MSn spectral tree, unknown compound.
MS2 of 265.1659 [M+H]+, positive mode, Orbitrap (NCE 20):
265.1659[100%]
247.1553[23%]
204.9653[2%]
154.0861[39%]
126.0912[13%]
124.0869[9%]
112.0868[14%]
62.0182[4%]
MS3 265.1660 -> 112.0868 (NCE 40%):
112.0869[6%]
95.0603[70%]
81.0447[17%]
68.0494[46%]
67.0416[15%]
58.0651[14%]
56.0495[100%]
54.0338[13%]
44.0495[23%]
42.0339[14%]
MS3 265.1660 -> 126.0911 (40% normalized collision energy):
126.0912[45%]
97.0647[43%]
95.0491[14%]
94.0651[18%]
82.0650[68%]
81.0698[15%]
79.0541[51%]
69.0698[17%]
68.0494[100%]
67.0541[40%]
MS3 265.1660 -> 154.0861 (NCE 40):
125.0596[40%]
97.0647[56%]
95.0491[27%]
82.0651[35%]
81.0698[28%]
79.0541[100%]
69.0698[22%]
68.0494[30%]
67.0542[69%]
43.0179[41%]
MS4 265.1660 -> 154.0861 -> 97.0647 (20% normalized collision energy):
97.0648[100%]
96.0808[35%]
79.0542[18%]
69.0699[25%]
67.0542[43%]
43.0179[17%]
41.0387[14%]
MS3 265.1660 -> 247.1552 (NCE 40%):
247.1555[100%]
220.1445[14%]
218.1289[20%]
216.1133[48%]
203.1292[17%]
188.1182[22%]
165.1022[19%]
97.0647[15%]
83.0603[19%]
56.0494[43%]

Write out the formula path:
C13H21N4O2+ -(C8H11NO2)-> C5H10N3+
C13H21N4O2+ -(C6H9N3O)-> C7H12NO+
C13H21N4O2+ -(C5H9N3)-> C8H12NO2+ -(C2H3NO)-> C6H9O+
C13H21N4O2+ -(H2O)-> C13H19N4O+
FORMULA	C13H20N4O2
SMILES	Cc1c(NC(=O)C23CNCC2CCOC3)cnn1C
